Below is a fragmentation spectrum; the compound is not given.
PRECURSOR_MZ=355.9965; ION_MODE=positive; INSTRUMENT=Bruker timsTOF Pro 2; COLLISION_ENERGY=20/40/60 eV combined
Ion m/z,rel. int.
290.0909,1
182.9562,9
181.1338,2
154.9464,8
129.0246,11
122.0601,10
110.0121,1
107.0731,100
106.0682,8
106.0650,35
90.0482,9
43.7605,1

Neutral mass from [M+H]+: 355.9965 - 1.0073 = 354.9892 Da.
The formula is C14H14BrNO3S (+4.1 ppm, RDBE 8).
The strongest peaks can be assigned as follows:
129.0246 C5H7NOS+, loss of C9H8BrO2
107.0731 C7H9N+, loss of C7H6BrO3S
106.0650 C7H8N+, loss of C7H7BrO3S
Solution: 4-bromo-3-methoxy-N-(2-methylphenyl)benzene-1-sulfonamide (C14H14BrNO3S), SMILES COc1cc(S(=O)(=O)Nc2ccccc2C)ccc1Br.
